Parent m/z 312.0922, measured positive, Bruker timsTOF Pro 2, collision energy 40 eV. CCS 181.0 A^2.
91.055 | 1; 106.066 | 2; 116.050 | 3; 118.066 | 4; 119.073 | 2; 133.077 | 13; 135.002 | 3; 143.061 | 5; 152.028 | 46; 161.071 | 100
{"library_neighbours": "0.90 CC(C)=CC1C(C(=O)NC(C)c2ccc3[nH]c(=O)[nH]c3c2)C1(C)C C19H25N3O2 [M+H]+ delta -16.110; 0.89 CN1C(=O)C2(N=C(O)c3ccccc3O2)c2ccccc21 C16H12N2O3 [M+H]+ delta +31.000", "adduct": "[M+H]+", "neutral_mass": "311.0841", "candidate_formulas": "C10H8F3N9 (-1.8 ppm), C15H13N5OS (+2.7 ppm), C11H21NO5S2 (-3.8 ppm), C7H17F4N5S2 (-3.9 ppm); 53 CHNOPSFCl formulas within 10 ppm", "formula": "C15H13N5OS", "fragments": "161.071 C9H9N2O+; 152.028 C6H6N3S+; 143.061 C9H7N2+; 135.002 C6H3N2S+; 133.077 C8H9N2+", "rdbe": "12", "smiles": "CC(Nc1ncnc2sccc12)c1ccc2[nH]c(=O)[nH]c2c1"}
